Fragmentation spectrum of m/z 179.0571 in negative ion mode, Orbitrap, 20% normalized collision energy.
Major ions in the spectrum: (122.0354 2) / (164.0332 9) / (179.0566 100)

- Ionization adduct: [M-H]-
- Neutral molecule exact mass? 180.0647
- Provide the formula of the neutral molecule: C7H8N4O2
- Which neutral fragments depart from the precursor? CH3 (a methyl radical) to 164.0332
- Which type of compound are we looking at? Organoheterocyclic compounds > Imidazopyrimidines > Purines and purine derivatives
- Anyone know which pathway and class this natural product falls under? Alkaloids; Pseudoalkaloids; Purine alkaloids
- Can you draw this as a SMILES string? Cn1c(=O)c2[nH]cnc2n(C)c1=O
- Name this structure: theophylline
